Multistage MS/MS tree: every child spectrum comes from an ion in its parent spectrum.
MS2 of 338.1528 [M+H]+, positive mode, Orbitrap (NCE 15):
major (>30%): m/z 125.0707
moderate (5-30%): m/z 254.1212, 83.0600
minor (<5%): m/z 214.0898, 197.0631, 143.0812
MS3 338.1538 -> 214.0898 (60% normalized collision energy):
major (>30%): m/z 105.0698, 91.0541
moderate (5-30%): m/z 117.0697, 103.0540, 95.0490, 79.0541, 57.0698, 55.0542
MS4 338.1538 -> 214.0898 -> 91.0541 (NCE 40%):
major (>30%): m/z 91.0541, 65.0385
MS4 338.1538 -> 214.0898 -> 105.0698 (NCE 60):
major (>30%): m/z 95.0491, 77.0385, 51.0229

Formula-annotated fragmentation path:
C16H24N3O3S+ -(C6H8N2O)-> C10H16NO2S+
{"formula": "C16H23N3O3S", "smiles": "Cc1nc(C(C)(C)NS(=O)(=O)c2ccc(C(C)(C)C)cc2)no1"}
